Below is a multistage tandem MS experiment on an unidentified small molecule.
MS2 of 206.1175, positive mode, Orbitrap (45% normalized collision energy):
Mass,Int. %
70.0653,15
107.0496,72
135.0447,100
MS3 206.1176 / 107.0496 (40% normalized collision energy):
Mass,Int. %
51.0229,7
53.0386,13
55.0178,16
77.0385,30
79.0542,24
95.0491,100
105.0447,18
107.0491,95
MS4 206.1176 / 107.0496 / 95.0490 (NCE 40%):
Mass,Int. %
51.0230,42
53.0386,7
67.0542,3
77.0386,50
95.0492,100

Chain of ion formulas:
C12H16NO2+, minus C5H9NO gives C7H7O+, minus C gives C6H7O+
adduct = [M+H]+
formula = C12H15NO2
name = 4-(pyrrolidin-1-ylmethyl)benzoic Acid
smiles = C1CCN(Cc2ccc(C(=O)O)cc2)C1
